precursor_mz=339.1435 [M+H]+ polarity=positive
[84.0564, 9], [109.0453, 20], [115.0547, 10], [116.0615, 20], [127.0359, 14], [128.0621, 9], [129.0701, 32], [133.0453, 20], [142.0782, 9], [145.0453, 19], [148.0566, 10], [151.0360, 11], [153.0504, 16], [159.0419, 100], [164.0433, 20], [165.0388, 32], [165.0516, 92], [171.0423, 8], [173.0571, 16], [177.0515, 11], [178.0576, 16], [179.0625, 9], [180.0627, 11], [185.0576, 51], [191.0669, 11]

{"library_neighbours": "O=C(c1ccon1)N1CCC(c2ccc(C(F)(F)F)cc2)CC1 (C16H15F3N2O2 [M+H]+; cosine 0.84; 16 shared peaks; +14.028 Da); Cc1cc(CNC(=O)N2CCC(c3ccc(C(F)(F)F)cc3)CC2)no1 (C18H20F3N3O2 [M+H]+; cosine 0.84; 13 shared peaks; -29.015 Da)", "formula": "C16H17F3N4O", "fragments": "185.0576 C10H8F3+; 173.0571 C9H8F3+; 165.0516 C10H7F2+; 159.0419 C8H6F3+; 153.0504 C9H7F2+; 145.0453 C10H6F+; 129.0701 C10H9+; 109.0453 C7H6F+", "groups": "amide, benzene ring, pyrrolidine, trifluoromethyl", "smiles": "FC(F)(F)c1ccc(C2C(C)CCN2C(=O)c2cnnn2C)cc1", "instrument": "Bruker timsTOF Pro 2", "collision_energy": "60 eV", "ccs": "176.7"}
